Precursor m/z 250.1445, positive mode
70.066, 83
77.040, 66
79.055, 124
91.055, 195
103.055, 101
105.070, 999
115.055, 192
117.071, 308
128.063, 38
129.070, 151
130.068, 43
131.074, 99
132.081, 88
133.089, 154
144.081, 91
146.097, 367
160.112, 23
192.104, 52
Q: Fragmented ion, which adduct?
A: [M+H]+
Q: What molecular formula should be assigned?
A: C14H19NO3
Q: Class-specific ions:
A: 91.055 = benzyl/tropylium
Q: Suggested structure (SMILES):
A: CC1COC(c2ccccc2)C(C)N1CC(=O)O
Q: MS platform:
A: Bruker timsTOF Pro 2
Q: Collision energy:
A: 40 eV
Q: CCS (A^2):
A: 156.1
